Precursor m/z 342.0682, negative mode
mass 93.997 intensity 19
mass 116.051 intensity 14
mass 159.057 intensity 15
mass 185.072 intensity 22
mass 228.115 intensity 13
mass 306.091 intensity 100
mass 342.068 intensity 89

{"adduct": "[M+Cl]-", "candidate_formulas": "C13H19ClFNO4 (+0.4 ppm), C14H17N3O3S (-0.9 ppm), C9H18ClN7OS (+1.9 ppm); 26 CHNOPSFCl formulas within 5 ppm", "formula": "C14H17N3O3S", "neutral_losses": "ClH (hydrogen chloride) to 306.091", "smiles": "CS(=O)(=O)N1CCN(C(=O)c2cccc3cc[nH]c23)CC1", "instrument": "Orbitrap ID-X", "collision_energy": "NCE 15/20/60 merged"}
